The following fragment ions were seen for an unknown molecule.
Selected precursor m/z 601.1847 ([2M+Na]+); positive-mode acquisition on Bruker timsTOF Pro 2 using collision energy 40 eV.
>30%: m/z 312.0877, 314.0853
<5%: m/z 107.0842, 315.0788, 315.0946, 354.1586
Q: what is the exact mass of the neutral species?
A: 289.0982
Q: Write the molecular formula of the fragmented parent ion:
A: C30H32Cl2N6NaO2+
Q: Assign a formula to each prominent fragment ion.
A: 312.0877 C15H16ClN3NaO+
Q: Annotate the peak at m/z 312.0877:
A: C15H16ClN3NaO+
Q: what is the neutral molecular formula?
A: C15H16ClN3O
Q: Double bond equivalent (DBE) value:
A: 9
Q: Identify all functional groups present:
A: amide; benzene ring; pyrazole; aryl chloride
Q: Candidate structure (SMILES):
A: Cc1ccc(NC(=O)c2[nH]nc3c2CCCC3)cc1Cl
